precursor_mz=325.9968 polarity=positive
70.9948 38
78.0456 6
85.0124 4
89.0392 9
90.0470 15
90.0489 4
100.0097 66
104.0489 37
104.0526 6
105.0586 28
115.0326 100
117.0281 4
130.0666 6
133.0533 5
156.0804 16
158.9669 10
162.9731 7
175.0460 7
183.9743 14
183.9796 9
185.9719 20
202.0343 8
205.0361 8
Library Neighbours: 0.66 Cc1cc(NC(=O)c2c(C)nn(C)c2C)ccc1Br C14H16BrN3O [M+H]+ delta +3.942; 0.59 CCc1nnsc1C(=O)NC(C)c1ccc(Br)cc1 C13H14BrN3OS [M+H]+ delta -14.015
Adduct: [M+H]+
Neutral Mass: 324.9884
Formula: C12H12BrN3OS
Smiles: CCc1nnsc1C(=O)Nc1ccc(Br)c(C)c1
Instrument: Bruker timsTOF Pro 2
Collision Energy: 60 eV
Ccs: 163.8
